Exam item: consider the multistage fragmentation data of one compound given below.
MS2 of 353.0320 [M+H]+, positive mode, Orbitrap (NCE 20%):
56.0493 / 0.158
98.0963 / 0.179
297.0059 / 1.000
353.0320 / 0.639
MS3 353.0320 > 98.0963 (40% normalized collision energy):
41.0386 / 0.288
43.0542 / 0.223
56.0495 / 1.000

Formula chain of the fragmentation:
C15H18BrN2OS+ -(C9H6BrNOS)-> C6H12N+
Formula	C15H17BrN2OS
Smiles	CCCN(C(=O)CC)c1nc(-c2cccc(Br)c2)cs1
Name	N-[4-(3-bromophenyl)-1,3-thiazol-2-yl]-N-propylpropanamide
